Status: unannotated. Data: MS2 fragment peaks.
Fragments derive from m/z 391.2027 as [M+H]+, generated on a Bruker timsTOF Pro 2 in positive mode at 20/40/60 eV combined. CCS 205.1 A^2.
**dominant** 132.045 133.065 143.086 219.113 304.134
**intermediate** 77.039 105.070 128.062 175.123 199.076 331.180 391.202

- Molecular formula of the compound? C24H26N2O3
- What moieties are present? amide, benzene ring, furan
- Tentative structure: CCc1ccc(-c2ccc(C(=O)Nc3ccccc3CN(CC)C(C)=O)o2)cc1
- Chemical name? N-{2-[(N-ethylacetamido)methyl]phenyl}-5-(4-ethylphenyl)furan-2-carboxamide
